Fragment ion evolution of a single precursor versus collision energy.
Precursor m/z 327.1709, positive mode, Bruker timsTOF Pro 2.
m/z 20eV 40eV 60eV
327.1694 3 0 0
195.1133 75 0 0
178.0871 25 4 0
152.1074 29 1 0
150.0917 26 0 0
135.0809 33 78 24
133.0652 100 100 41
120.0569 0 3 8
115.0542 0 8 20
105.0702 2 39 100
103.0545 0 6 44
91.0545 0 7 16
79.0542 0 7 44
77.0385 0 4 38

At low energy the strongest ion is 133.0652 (C9H9O+), but at high energy 105.0702 (C8H9+) outgrows it.
Ion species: [M+H]+. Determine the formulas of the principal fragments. 195.1133 C10H15N2O2+, 178.0871 C10H12NO2+, 152.1074 C9H14NO+, 150.0917 C9H12NO+, 135.0809 C9H11O+, 133.0652 C9H9O+, 115.0542 C9H7+, 105.0702 C8H9+. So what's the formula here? C19H22N2O3. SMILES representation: COc1cccc(CCNC(=O)NC2c3ccccc3CC2O)c1.
